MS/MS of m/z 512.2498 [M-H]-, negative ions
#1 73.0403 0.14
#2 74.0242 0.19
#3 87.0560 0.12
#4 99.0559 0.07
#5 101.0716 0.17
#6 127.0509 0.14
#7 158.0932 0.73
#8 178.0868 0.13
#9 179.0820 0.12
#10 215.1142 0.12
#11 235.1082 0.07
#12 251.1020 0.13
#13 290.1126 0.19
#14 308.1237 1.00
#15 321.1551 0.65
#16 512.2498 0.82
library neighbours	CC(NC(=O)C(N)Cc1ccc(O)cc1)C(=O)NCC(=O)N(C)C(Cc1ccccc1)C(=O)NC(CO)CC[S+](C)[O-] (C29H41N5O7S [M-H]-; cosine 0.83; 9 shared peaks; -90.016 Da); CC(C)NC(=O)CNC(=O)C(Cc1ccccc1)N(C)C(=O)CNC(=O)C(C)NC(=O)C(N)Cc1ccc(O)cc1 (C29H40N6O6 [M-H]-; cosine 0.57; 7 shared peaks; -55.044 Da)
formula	C26H35N5O6
rdbe	12
class	Amino acids, peptides, and analogues
groups	amide, phenol, alcohol, primary amine, benzene ring
name	DAMGO
smiles	N(C(=O)C(N)Cc1ccc(O)cc1)C(C)C(=O)NCC(=O)N(C)C(Cc1ccccc1)C(=O)NCCO
instrument	Orbitrap ID-X
collision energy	stepped or merged NCE 20/30/60
